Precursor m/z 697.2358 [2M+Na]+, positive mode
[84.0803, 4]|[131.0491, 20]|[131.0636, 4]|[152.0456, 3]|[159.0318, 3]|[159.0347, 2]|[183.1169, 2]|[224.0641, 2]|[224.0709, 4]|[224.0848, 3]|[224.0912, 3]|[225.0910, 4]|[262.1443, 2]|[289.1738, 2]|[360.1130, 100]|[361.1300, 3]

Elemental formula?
C19H16FN3O2
Label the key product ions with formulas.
131.0491 C9H7O+
What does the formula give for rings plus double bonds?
13
Candidate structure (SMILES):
c1(-c2noc(C(C)NC(=O)c3ccc(C=C)cc3)n2)cccc(F)c1
Instrument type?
Bruker timsTOF Pro 2
CE:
60 eV
CCS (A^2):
256.5
